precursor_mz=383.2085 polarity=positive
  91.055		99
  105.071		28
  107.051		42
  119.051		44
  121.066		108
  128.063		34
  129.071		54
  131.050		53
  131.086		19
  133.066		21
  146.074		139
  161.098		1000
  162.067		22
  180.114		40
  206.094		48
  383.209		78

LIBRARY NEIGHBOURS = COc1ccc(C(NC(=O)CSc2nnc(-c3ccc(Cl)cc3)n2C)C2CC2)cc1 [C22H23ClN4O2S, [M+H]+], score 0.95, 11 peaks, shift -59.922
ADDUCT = [M+H]+
FORMULA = C21H26N4O3
PRECURSOR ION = C21H27N4O3+
DIAGNOSTIC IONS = 91.055 = benzyl/tropylium
SMILES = COc1ccc(C(NC(=O)Nc2cccnc2N2CCOCC2)C2CC2)cc1
INSTRUMENT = Bruker timsTOF Pro 2
COLLISION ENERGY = 20/40/60 eV combined
CCS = 192.6
